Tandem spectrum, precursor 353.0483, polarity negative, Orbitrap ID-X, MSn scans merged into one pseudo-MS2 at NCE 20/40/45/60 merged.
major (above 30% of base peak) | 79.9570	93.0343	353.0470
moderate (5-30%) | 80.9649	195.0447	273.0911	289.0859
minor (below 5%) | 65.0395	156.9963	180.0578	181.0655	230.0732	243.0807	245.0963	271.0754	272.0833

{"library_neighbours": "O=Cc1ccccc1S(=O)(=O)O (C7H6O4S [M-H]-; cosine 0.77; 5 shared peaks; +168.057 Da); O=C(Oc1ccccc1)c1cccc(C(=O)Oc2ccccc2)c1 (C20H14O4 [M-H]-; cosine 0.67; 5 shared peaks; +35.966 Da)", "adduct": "[M-H]-", "formula": "C19H14O5S", "precursor_ion": "C19H13O5S-", "fragments": "273.0911 C19H13O2-, 195.0447 C13H7O2-, 93.0343 C6H5O-, 80.9649 HO3S-, 79.9570 O3S-", "diagnostic_ions": "79.9570 = SO3 radical anion", "smiles": "O=C1C=CC(=C(c2ccc(O)cc2)c2ccccc2S(=O)(=O)O)C=C1"}
